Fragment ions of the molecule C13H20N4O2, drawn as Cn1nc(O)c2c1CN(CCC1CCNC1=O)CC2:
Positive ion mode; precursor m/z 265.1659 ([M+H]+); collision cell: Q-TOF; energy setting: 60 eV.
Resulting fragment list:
MZ = 112.076 69.070 84.081 110.061 139.088 96.080 80.050
norm. int. = 100.0 41.7 7.4 3.1 2.5 2.4 2.1
CCS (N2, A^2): 161.1
